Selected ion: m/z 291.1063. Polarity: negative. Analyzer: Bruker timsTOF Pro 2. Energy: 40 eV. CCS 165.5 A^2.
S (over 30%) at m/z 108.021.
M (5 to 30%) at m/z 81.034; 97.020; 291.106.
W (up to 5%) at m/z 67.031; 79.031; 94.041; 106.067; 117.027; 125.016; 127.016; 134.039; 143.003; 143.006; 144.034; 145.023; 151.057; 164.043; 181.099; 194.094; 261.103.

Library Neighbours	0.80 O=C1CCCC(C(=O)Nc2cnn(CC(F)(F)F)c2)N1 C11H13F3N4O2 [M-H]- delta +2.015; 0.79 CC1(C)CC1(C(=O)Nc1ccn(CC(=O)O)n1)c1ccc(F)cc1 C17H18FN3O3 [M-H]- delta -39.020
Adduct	[M-H]-
Candidate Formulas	C9H12N10O2 (-3.1 ppm), C11H15F3N4O2 (-3.9 ppm), C17H13FN4 (+3.9 ppm), C16H17FO4 (+8.5 ppm); 32 CHNOPSFCl formulas within 10 ppm
Formula	C11H15F3N4O2
Fragments	108.021 C4H2N3O-; 81.034 C5H5O-
Name	(2R,3S)-2-methyl-N-[1-(2,2,2-trifluoroethyl)-1H-pyrazol-4-yl]morpholine-3-carboxamide
Smiles	CC1OCCNC1C(=O)Nc1cnn(CC(F)(F)F)c1
